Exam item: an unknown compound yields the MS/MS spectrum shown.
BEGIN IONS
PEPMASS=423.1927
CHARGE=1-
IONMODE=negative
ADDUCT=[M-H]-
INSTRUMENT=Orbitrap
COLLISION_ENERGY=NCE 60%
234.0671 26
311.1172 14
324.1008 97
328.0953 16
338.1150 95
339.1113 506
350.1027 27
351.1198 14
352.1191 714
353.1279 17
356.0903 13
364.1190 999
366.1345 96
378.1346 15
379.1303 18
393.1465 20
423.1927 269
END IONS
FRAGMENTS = 364.1190 C22H14N5O-; 352.1191 C21H14N5O-; 339.1113 C20H13N5O-
FORMULA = C25H24N6O
GROUPS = phenol, tertiary amine, aniline nitrogen, benzene ring, piperazine, imidazole
SMILES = CN1CCN(c2ccc3nc(-c4ccc5nc(-c6ccc(O)cc6)[nH]c5c4)[nH]c3c2)CC1
NAME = Pibenzimol
